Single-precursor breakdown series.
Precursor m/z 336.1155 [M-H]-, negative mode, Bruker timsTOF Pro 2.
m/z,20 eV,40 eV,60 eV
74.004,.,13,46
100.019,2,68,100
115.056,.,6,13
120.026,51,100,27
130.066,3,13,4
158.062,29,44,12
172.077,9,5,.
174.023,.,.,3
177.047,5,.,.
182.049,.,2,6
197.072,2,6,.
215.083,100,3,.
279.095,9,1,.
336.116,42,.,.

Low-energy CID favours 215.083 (C12H11N2O2-), whereas high-energy CID favours 100.019 (C7H2N-).
Formula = C19H16FN3O2
Smiles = CNC(=O)C1Cc2ccccc2CN1C(=O)c1ccc(F)c(C#N)c1
